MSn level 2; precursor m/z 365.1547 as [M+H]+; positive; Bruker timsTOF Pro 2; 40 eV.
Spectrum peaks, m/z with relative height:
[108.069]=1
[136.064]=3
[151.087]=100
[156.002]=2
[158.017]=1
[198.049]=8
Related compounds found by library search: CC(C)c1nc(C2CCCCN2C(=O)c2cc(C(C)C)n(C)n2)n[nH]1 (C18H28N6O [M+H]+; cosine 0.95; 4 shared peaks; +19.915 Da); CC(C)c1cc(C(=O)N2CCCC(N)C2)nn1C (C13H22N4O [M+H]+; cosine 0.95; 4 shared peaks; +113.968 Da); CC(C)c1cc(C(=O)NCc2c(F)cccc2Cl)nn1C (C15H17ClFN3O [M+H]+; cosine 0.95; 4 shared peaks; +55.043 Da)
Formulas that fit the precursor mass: C18H22ClFN4O (+2.2 ppm), C11H24N8O2S2 (+2.9 ppm), C12H21FN6O6 (-8.9 ppm), C20H25ClO4 (+9.0 ppm), C16H16N10O (-9.4 ppm); 90 CHNOPSFCl formulas within 10 ppm
Give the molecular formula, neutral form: C18H22ClFN4O
Label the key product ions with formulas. 198.049 C10H10ClFN+; 151.087 C8H11N2O+
Write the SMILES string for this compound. CC(C)c1cc(C(=O)NC2CCN(c3ccc(Cl)c(F)c3)C2)nn1C
Identify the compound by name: N-[1-(4-chloro-3-fluorophenyl)pyrrolidin-3-yl]-1-methyl-5-(propan-2-yl)-1H-pyrazole-3-carboxamide
